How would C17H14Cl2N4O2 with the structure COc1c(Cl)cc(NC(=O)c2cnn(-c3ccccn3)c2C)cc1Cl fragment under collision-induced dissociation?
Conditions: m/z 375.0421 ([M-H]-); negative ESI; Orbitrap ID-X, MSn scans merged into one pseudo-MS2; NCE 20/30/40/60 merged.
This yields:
64.0191 0.093 C4H2N- | 93.0458 0.277 C5H5N2- | 158.0723 0.283 C9H8N3- | 174.9596 1.000 C6H3Cl2NO- | 189.9827 0.274 C7H6Cl2NO- | 317.0133 0.097 | 360.0193 0.733 C16H10Cl2N4O2- | 375.0418 0.373 C17H13Cl2N4O2-
